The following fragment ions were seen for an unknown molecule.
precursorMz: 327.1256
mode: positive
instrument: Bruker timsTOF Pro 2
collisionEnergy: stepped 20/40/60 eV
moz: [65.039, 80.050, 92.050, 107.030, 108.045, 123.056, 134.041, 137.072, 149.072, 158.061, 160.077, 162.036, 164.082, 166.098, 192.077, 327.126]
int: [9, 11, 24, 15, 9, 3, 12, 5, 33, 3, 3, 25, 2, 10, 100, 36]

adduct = [M+H]+
formula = C17H15FN4O2
smiles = Cn1cnc2c(c1=O)CCN(C(=O)c1cc3c(F)cccc3[nH]1)C2
name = 7-(4-fluoro-1H-indole-2-carbonyl)-3-methyl-3H,4H,5H,6H,7H,8H-pyrido[3,4-d]pyrimidin-4-one
